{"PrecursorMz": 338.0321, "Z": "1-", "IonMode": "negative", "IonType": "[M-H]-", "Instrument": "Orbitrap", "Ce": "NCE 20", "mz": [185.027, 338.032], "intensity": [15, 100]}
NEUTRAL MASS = 339.0402
CANDIDATE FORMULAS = C12H19Cl2N3S2 (-1.1 ppm), C13H8F3N5OS (-2.3 ppm), C14H9F3N3O2P (+2.7 ppm), C12H6N9O2P (+3.4 ppm); 54 CHNOPSFCl formulas within 5 ppm
FORMULA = C13H8F3N5OS
RDBE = 11
SMILES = O=C(Nc1nc(-c2ccc(F)cc2)ns1)c1ccn(C(F)F)n1
